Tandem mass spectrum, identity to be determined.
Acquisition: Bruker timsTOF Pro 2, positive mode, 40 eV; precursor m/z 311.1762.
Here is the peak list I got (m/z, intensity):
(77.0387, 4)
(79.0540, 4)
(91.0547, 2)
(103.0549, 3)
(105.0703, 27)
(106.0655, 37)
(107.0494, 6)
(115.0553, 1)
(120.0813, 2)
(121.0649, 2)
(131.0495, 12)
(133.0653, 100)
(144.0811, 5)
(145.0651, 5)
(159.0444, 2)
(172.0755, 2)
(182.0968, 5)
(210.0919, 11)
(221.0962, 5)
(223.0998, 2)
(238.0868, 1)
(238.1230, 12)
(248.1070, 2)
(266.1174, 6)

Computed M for [M+H]+: 311.1762 - 1.0073 = 310.1689
Mass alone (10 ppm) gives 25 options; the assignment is C19H22N2O2, error +2.6 ppm, RDBE 10.
Interpreting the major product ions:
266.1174 C17H16NO2+, loss of dimethylamine or ethylamine (C2H7N)
238.1230 C16H16NO+, loss of C3H7NO
210.0919 C14H12NO+, loss of C5H11NO
144.0811 C10H10N+, loss of C9H13NO2
133.0653 C9H9O+, loss of C10H14N2O
131.0495 C9H7O+, loss of C10H16N2O
107.0494 C7H7O+, loss of C12H16N2O
106.0655 C7H8N+, loss of C12H15NO2
105.0703 C8H9+, loss of C11H14N2O2
Q: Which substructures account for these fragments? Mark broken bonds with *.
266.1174 *Cc1ccccc1NC(=O)C1CCOc2ccccc21
133.0653 *C1CCOc2ccccc21
131.0495 *C1CCOc2ccccc21
107.0494 *COc1ccccc1*
Record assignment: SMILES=CCNCc1ccccc1NC(=O)C1CCOc2ccccc21; formula=C19H22N2O2
